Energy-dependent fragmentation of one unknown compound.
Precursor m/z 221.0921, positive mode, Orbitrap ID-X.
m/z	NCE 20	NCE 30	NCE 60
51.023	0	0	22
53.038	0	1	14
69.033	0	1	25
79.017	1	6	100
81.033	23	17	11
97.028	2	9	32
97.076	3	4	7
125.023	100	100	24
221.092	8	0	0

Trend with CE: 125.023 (C6H5O3+) dominant early, 79.017 (C5H3O+) dominant late.
ADDUCT	[M+H]+
FRAGMENTS	125.023 C6H5O3+, 97.028 C5H5O2+, 81.033 C5H5O+, 79.017 C5H3O+, 69.033 C4H5O+, 53.038 C4H5+, 51.023 C4H3+
FORMULA	C11H12N2O3
SMILES	C(=O)(O)c1ccc(Cn2nc(C)cc2C)o1
